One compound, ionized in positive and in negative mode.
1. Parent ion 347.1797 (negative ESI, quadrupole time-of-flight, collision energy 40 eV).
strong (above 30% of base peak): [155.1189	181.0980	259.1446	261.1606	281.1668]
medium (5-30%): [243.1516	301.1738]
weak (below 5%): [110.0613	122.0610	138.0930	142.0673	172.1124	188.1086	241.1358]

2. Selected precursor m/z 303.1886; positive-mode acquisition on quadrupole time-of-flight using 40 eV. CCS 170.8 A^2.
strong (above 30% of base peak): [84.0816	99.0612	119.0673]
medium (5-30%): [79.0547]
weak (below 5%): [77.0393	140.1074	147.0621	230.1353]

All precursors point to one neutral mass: 302.1815 from 347.1797 as [M+HCOO]-; 302.1813 from 303.1886 as [M+H]+.
- Provide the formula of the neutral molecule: C15H24F2N2O2
- Note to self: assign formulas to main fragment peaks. from the [M+H]+ precursor, 147.0621 C7H9F2O+, 119.0673 C6H9F2+, 99.0612 C6H8F+, 84.0816 C5H10N+, 79.0547 C6H7+
- SMILES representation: CCNC(=O)C1(NC(=O)C2CCC(F)(F)CC2)CCCC1
- Compound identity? N-[1-(ethylcarbamoyl)cyclopentyl]-4,4-difluorocyclohexane-1-carboxamide
